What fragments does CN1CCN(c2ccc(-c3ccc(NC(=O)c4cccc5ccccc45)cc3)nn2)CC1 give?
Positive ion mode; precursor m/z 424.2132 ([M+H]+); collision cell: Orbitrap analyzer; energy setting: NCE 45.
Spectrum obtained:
84.0806 148 C5H10N+
97.0758 404 C5H9N2+
150.1024 382 C8H12N3+
155.0489 466 C11H7O+
163.0864 249
367.1545 999 C23H19N4O+
393.1707 221 C25H21N4O+
424.2125 721 C26H26N5O+
